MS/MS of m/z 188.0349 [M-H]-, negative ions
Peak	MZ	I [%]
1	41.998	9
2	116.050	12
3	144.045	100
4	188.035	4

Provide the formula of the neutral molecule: C10H7NO3. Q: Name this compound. 1-oxo-1,2-dihydroisoquinoline-3-carboxylic acid. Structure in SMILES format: c1(C(=O)O)cc2ccccc2c(=O)[nH]1. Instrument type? Orbitrap ID-X, MSn scans merged into one pseudo-MS2. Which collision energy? NCE 15/20/40/60 merged.
